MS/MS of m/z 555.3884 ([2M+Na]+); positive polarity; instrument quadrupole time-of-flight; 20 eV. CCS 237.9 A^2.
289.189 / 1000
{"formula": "C15H26N2O2"}
